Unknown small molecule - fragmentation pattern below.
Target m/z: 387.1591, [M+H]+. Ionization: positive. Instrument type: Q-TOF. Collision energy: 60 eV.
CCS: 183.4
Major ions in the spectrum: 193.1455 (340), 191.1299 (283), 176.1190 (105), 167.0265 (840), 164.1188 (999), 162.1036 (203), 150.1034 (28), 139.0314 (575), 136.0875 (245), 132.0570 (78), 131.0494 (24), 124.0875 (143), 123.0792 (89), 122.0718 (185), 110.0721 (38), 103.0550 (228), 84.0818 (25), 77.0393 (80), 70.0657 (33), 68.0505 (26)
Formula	C20H23ClN4O2
Smiles	O=C(Cc1cc(Cl)cc2c1OCC2)N1CCCC(c2n[nH]c(C3CC3)n2)C1
